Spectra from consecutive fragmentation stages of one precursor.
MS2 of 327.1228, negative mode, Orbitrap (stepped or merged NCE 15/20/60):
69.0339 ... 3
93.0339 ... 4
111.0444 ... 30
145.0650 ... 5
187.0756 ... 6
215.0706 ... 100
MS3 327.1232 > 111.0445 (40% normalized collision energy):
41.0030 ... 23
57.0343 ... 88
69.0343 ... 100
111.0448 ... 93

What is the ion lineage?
C19H19O5- -(C13H12O3)-> C6H7O2-
Ion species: [M-H]-. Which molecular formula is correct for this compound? C19H20O5. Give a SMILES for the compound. O=C1CCCC(O)=C1C(C1=C(O)CCCC1=O)c1ccc(O)cc1. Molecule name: 2,2'-(4-Hydroxybenzylidene)bis(3-hydroxy-2-cyclohexene-1-one).
